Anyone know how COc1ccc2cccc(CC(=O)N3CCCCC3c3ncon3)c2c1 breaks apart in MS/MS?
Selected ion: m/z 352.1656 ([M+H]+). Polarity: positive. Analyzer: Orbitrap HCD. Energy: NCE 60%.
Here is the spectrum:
- mz: 56.0497, relInt: 4
- mz: 84.0809, relInt: 100
- mz: 128.0623, relInt: 6
- mz: 141.0701, relInt: 2
- mz: 156.0571, relInt: 6
- mz: 171.0806, relInt: 79
